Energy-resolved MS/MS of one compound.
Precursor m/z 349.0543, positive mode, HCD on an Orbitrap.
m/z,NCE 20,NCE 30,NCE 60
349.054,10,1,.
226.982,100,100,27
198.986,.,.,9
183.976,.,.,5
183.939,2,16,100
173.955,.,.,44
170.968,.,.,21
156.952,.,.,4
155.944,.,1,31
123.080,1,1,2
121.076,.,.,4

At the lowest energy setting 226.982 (C8H8BrN2O+) is the base peak; at the highest, 183.939 (C6H3BrNO+) is.
1. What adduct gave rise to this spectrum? [M+H]+
2. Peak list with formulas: 226.982 C8H8BrN2O+, 183.939 C6H3BrNO+, 155.944 C5H3BrN+
3. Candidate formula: C16H17BrN2O2
4. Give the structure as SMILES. Cc1ccc(OCCNC(=O)c2cncc(Br)c2)cc1C
